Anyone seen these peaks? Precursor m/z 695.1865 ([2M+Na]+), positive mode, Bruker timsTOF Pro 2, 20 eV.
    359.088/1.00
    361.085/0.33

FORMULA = C15H17ClN4O3
FRAGMENTS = 359.088 C15H17ClN4NaO3+
